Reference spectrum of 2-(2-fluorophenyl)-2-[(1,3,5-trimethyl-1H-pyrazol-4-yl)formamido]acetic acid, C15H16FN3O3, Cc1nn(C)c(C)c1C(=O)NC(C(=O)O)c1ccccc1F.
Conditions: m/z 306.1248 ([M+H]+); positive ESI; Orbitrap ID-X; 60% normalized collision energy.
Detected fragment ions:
strong (>30%): 56.0493 111.0915 [C6H11N2+] 137.0709 [C7H9N2O+]
medium (5-30%): 68.0492 70.0649 96.0442 97.0446 [C6H6F+] 109.0447 [C7H6F+] 109.0759 [C6H9N2+] 110.0837 [C6H10N2+] 124.0557 [C7H7FN+] 125.0396 [C7H6FO+] 150.0351 [C8H5FNO+]
weak (<5%): 42.0337 81.0570 82.0649 95.0489 122.0475 [C6H6N2O+] 135.0553 [C7H7N2O+] 154.0976 [C7H12N3O+]
